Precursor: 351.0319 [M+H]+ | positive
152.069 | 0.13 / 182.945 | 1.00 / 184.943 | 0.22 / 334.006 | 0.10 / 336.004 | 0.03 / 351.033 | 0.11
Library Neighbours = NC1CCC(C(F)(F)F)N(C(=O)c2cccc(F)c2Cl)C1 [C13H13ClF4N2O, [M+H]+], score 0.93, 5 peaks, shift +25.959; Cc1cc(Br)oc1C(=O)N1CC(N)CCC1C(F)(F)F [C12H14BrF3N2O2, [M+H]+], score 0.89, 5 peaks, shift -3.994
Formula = C13H14BrF3N2O
Fragments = 334.006 C13H12BrF3NO+; 182.945 C7H4BrO+; 152.069 C6H9F3N+
Smiles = NC1CCC(C(F)(F)F)N(C(=O)c2ccccc2Br)C1
Instrument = Bruker timsTOF Pro 2
Collision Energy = 20 eV
Ccs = 161.0
